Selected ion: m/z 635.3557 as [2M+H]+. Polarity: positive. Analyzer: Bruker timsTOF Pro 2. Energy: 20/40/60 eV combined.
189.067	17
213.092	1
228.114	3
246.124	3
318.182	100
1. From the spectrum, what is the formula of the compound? C17H23N3O3
2. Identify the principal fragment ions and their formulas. 318.182 C17H24N3O3+; 228.114 C13H14N3O+; 189.067 C10H9N2O2+
3. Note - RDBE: 8
4. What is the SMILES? CCOC1CC(N(C)C(=O)c2ccc3c(c2)nc(CO)n3C)C1
5. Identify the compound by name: N-(3-ethoxycyclobutyl)-2-(hydroxymethyl)-N,1-dimethyl-1H-1,3-benzodiazole-5-carboxamide
